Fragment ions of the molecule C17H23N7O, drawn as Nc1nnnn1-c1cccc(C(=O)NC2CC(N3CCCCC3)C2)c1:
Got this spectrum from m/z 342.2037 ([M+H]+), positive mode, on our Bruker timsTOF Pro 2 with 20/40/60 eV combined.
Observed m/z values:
s above 30% of base peak	160.052 / 138.129 [C9H16N+] / 132.057 / 105.046 [C6H5N2+]
m 5-30%	342.204 [C17H24N7O+] / 314.198 / 298.180 [C15H20N7+] / 181.135 [C10H17N2O+] / 144.033 / 134.072 / 84.081 [C5H10N+]
w below 5%	116.038
